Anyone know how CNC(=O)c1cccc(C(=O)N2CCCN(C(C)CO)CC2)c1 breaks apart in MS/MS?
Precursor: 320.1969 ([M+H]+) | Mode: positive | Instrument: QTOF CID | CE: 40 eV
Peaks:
[106.0656,11.7] [C7H8N+] [114.0916,2.1] [C6H12NO+] [134.0606,12.5] [C8H8NO+] [162.0553,100.0] [C9H8NO2+] [219.1117,7.5] [C12H15N2O2+] [245.1286,2.5] [C14H17N2O2+]
